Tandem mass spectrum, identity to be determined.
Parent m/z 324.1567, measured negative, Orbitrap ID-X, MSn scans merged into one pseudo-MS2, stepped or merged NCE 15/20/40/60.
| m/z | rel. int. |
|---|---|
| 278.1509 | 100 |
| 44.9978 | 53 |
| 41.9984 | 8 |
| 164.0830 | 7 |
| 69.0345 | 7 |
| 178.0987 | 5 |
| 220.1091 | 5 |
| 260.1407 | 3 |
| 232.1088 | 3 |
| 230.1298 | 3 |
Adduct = [M+HCOO]-
Formula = C14H21N3O3
Smiles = CN(C)c1ccc(C(=O)NCC2(O)CCOCC2)cn1
